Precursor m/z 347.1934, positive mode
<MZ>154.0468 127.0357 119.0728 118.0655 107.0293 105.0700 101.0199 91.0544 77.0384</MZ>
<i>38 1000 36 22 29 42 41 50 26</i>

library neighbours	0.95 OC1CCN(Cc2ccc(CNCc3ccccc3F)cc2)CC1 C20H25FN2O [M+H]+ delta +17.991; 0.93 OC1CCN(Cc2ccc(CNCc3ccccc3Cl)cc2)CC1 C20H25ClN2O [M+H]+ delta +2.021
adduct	[M+H]+
formula	C20H24F2N2O
fragments	127.0357 C7H5F2+; 105.0700 C8H9+; 91.0544 C7H7+
smiles	OC1CCN(Cc2ccc(CNCc3cc(F)ccc3F)cc2)CC1
instrument	Bruker timsTOF Pro 2
collision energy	60 eV
ccs	178.8
